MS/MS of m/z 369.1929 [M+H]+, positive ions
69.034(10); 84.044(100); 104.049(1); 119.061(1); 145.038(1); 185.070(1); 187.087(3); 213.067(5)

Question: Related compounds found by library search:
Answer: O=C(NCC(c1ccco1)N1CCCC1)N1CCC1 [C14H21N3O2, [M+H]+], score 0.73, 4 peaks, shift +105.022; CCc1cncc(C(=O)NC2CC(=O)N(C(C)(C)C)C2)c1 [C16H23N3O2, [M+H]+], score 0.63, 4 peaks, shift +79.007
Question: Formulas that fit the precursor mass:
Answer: C20H24N4O3 (+2.1 ppm), C16H29FO8 (+2.7 ppm), C16H28F3N2O2P (+4.3 ppm), C19H28O7 (+5.8 ppm); 59 CHNOPSFCl formulas within 10 ppm
Question: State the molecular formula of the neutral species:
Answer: C20H24N4O3
Question: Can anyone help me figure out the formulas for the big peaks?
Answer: 213.067 C12H9N2O2+, 84.044 C4H6NO+, 69.034 C4H5O+
Question: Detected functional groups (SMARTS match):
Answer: amide, lactam, benzene ring
Question: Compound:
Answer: N-(1-tert-butyl-5-oxopyrrolidin-3-yl)-3-(5-cyclopropyl-1,2,4-oxadiazol-3-yl)benzamide
Question: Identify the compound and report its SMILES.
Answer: CC(C)(C)N1CC(NC(=O)c2cccc(-c3noc(C4CC4)n3)c2)CC1=O
Question: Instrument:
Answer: Bruker timsTOF Pro 2
Question: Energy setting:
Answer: 60 eV
Question: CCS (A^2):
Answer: 202.1
